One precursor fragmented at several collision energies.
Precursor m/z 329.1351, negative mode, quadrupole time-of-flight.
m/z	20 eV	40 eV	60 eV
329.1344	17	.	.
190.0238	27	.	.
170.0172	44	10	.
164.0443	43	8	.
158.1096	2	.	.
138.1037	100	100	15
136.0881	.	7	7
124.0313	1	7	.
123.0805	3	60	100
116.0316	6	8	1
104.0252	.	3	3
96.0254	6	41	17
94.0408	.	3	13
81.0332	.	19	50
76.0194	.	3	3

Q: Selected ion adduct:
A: [M-H]-
Q: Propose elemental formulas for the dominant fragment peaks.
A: 190.0238 C6H3F3N3O-; 170.0172 C6H2F2N3O-; 164.0443 C5H5F3N3-; 138.1037 C7H12N3-; 94.0408 C4H4N3-
Q: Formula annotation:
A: C13H17F3N6O
Q: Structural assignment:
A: CCCc1cc(NC(=O)Nc2ccn(CC(F)(F)F)n2)n(C)n1
